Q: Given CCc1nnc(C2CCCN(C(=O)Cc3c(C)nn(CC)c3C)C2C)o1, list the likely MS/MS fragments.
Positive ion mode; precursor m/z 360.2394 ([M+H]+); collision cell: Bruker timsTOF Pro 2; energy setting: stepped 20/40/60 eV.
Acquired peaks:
- 30-100%: 109.077,137.108,360.240
- 5-30%: 153.103,196.145
- 0-5%: 165.103
Ion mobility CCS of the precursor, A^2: 184.3
